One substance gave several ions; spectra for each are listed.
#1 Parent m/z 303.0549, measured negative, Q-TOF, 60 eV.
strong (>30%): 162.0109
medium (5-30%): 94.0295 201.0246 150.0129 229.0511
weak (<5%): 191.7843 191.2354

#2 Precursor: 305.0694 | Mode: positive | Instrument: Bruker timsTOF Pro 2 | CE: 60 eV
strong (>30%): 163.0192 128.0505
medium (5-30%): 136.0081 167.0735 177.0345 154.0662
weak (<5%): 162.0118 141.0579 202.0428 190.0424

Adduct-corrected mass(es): 304.0622 from 303.0549 as [M-H]-, 304.0621 from 305.0694 as [M+H]+.
1. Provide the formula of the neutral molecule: C15H13ClN2O3
2. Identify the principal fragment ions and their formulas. from the [M-H]- precursor, 162.0109 C9H5ClN-; 94.0295 C5H4NO-
3. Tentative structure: O=C(O)CN(C(=O)c1ccnc2cc(Cl)ccc12)C1CC1
